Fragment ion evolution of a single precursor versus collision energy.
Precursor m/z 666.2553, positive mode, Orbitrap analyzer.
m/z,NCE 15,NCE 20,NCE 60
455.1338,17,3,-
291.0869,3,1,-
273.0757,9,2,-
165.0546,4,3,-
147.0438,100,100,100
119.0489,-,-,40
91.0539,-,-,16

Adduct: [M+NH4]+
Fragments: 455.1338 C24H23O9+, 147.0438 C9H7O2+, 119.0489 C8H7O+, 91.0539 C7H7+
Formula: C35H36O12
Smiles: CC1CC(OC2OC(COC(=O)C=Cc3ccc(O)cc3)C(OC(=O)C=Cc3ccc(O)cc3)C(O)C2O)Cc2cc(O)cc(O)c21
Name: feroxin B
